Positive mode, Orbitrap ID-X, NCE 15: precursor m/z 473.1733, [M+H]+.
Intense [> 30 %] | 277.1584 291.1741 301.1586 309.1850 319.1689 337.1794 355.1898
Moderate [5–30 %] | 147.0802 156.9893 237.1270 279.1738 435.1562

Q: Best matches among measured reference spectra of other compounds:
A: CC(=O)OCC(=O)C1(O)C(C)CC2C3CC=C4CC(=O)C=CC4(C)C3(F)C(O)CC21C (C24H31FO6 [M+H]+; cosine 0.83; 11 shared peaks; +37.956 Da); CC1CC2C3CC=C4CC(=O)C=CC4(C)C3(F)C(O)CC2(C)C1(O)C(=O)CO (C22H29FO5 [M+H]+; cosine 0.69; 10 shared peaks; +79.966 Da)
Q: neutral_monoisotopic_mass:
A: 472.1662
Q: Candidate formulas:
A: C12H28F4N8O3S2 (-0.4 ppm), C22H30FO8P (-0.4 ppm), C16H29F5N2O6S (-1.3 ppm); 155 CHNOPSFCl formulas within 5 ppm
Q: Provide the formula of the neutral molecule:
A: C22H30FO8P
Q: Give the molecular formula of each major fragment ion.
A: 337.1794 C22H25O3+, 319.1689 C22H23O2+, 277.1584 C20H21O+
Q: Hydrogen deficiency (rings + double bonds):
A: 8
Q: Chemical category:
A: Lipids and lipid-like molecules > Steroids and steroid derivatives > Pregnane steroids
Q: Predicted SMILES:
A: P(=O)(O)(O)OCC(=O)C1(O)C(C)CC2C3CCC4=CC(=O)C=CC4(C)C3(F)C(O)CC21C
